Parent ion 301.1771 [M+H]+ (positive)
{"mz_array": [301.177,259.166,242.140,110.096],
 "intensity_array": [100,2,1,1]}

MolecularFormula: C15H20N6O. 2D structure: CC(=O)N1CC2CC(C)N(c3ncnc4ncn(C)c34)C2C1. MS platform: Orbitrap ID-X. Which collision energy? NCE 20.
